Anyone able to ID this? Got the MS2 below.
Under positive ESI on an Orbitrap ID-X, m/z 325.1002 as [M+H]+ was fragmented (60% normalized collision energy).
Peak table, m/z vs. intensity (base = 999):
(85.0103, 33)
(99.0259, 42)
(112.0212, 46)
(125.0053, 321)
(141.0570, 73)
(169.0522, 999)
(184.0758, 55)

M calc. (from [M+H]+): 325.1002 - 1.0073 = 324.0929 Da
Formula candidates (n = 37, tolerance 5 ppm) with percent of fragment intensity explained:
C8H14F2N8O2S +0.2 ppm, 100%
C18H16N2O2S -1.0 ppm, 100%
C11H13FN8OS +3.8 ppm, 100%
Candidate C18H16N2O2S preferred (-1.0 ppm, RDBE 12); candidates such as C8H14F2N8O2S achieve the same coverage only with more heteroatom kinds.
Can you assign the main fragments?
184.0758 C12H10NO+, loss of C6H7NOS
169.0522 C11H7NO+, loss of C7H10NOS
141.0570 C10H7N+, loss of C8H10NO2S
125.0053 C6H5OS+, loss of C12H12N2O
112.0212 C5H6NS+, loss of C13H11NO2
99.0259 C5H7S+, loss of C13H10N2O2
85.0103 C4H5S+, loss of C14H12N2O2
Cleavage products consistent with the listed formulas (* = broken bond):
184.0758 *N=Cc1ccc(OC)c2ccccc12
169.0522 *N=Cc1ccc(O*)c2ccccc12
125.0053 *C(=O)c1sccc1C
99.0259 *c1sccc1C
Compound: COc1ccc(C=NNC(=O)c2sccc2C)c2ccccc12; Formula: C18H16N2O2S
